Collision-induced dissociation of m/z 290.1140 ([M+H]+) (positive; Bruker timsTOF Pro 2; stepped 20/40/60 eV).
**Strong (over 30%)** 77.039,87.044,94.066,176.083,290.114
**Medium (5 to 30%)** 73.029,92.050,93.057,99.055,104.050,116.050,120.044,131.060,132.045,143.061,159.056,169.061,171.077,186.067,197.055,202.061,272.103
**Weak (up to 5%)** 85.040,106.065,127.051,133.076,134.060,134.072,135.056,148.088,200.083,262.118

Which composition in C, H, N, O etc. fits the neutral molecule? C14H15N3O4
functional_groups: amide; benzene ring
Structure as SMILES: O=C(Cc1noc(C2COCCO2)n1)Nc1ccccc1
